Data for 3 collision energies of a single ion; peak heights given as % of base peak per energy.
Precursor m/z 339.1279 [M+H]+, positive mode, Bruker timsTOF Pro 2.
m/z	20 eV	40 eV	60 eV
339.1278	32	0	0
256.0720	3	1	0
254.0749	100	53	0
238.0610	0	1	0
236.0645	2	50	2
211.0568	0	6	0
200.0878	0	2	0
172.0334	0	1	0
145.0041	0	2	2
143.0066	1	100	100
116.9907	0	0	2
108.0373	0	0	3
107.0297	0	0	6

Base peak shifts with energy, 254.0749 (C13H14ClFNO+) first, then 143.0066 (C7H5ClF+) at the top of the ramp.
Question: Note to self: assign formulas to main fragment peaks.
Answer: 254.0749 C13H14ClFNO+; 236.0645 C13H12ClFN+; 143.0066 C7H5ClF+
Question: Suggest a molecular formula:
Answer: C17H20ClFN2O2
Question: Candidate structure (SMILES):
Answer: O=C(NC1CC1)C1CC2OCCC2N1Cc1cc(F)ccc1Cl
